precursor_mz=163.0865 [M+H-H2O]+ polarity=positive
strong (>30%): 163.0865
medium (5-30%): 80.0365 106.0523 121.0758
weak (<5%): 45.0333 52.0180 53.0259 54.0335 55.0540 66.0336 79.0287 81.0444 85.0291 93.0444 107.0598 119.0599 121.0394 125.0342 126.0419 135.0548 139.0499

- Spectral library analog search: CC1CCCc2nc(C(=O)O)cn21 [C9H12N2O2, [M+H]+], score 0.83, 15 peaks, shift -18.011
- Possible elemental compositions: C9H12N2O2 (-0.5 ppm), C4H13ClN6 (+4.3 ppm)
- Which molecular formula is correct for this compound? C9H12N2O2
- Which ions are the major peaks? 121.0758 C7H9N2+, 106.0523 C6H6N2+, 80.0365 C4H4N2+
- Translate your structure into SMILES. CC1CCCc2ncc(C(=O)O)n21
- Instrument: Orbitrap ID-X, MSn scans merged into one pseudo-MS2
- CE: stepped or merged NCE 20/40/60
